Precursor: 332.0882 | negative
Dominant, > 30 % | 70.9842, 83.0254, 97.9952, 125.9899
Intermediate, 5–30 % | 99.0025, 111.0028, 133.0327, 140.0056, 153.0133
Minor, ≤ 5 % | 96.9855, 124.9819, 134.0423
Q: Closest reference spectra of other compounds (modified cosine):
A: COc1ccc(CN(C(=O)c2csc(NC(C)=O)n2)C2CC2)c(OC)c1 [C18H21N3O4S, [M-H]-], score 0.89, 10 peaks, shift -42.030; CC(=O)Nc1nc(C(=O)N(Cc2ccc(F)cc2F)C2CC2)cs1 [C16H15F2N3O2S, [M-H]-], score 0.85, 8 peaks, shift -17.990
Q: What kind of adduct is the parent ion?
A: [M-H]-
Q: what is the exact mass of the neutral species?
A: 333.0947
Q: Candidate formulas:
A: C11H19F4N3S2 (-0.5 ppm), C16H16FN3O2S (+2.3 ppm), C13H15ClF3N5 (-4.0 ppm), C18H17ClFNO2 (+6.9 ppm), C10H21ClFN3O4S (+8.8 ppm); 73 CHNOPSFCl formulas within 10 ppm
Q: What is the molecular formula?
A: C16H16FN3O2S
Q: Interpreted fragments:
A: 153.0133 C6H5N2OS-, 99.0025 C3H3N2S-, 96.9855 C3HN2S-
Q: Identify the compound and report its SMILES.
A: CC(=O)Nc1nc(C(=O)N(Cc2ccc(F)cc2)C2CC2)cs1
Q: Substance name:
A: N-cyclopropyl-2-acetamido-N-[(4-fluorophenyl)methyl]-1,3-thiazole-4-carboxamide
Q: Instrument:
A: Bruker timsTOF Pro 2
Q: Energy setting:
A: 60 eV
Q: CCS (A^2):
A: 179.8
